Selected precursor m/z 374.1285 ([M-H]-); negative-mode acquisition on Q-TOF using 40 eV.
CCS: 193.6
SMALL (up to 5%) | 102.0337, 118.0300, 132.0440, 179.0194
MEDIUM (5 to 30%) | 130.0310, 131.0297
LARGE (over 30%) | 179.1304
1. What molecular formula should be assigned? C17H21N5O3S
2. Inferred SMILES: n1oc2ccccc2c1CS(=O)(=O)N1CCN(CC)C(c2ncc[nH]2)C1
